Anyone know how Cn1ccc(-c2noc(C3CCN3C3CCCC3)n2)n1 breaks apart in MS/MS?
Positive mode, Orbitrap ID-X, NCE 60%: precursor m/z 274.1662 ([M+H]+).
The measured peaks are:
m/z 41.0385 : 5 [C3H5+] / 56.0493 : 100 [C3H6N+] / 69.0696 : 50 [C5H9+] / 124.1118 : 28 [C8H14N+].
